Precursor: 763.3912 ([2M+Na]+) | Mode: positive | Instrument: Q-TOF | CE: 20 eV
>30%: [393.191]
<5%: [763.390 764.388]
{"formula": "C20H26N4O3", "precursor_ion": "C40H52N8NaO6+"}
